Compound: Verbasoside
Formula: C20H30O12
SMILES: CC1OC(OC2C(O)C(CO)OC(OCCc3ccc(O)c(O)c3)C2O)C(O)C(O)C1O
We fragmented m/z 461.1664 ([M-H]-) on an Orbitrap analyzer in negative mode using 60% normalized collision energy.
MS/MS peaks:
# less abundant [5-30%]
89.024 [C3H5O3-],95.013 [C5H3O2-],101.024 [C4H5O3-]
# abundant [above 30% of base peak]
59.013 [C2H3O2-],71.013 [C3H3O2-],85.029 [C4H5O2-],113.024 [C5H5O3-],135.044 [C8H7O2-]
